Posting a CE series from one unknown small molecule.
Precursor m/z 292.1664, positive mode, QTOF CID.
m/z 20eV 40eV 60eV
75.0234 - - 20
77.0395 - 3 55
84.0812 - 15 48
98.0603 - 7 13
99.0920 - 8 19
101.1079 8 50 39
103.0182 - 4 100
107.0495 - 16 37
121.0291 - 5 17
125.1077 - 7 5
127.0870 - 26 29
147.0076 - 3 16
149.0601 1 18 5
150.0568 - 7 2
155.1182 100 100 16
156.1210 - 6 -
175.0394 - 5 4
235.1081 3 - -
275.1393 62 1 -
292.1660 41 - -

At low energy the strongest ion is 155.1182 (C8H15N2O+), but at high energy 103.0182 (C7H3O+) outgrows it.
Q: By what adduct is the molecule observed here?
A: [M+H]+
Q: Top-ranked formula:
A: C15H21N3O3
Q: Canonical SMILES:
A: CC1CN(C(=O)CCOc2ccc(C(N)=O)cc2)CCN1
